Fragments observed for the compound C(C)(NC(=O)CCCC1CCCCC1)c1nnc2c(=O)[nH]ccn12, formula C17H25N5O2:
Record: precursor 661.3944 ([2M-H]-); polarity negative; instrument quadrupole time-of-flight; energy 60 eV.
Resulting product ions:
108.020 <2.8> | 135.031 <17.6> | 161.047 <9.4> | 330.195 <100.0>
CCS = 263.7
